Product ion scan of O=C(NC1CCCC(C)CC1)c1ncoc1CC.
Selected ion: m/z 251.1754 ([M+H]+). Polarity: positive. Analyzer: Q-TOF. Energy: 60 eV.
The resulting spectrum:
large (>30%)	124.040 [C6H6NO2+]
medium (5-30%)	68.013 [C3H2NO+] / 69.070 [C5H9+]
small (<5%)	67.054 [C5H7+]
